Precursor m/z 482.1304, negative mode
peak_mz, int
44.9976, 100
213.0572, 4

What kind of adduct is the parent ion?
[M+HCOO]-
What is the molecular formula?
C22H20FN5O2S
2D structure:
COc1ccccc1CCNC(=O)CSc1nnc2ccc(-c3ccc(F)cc3)nn12
Which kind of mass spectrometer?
Orbitrap ID-X
Which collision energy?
NCE 60
